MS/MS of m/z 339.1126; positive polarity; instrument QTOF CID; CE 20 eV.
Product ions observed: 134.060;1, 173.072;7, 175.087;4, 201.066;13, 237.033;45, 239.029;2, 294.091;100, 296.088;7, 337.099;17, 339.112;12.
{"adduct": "[M+H]+", "precursor_ion": "C14H19N4O4S+", "neutral_losses": "CH3NO (formamide (or NH3 + CO)) to 294.091", "formula": "C14H18N4O4S", "rdbe": "8", "groups": "amide; methoxy; sulfonamide; benzene ring; pyrazole", "smiles": "COc1ccccc1-n1cc(S(=O)(=O)N(C)C(C)C(N)=O)cn1"}
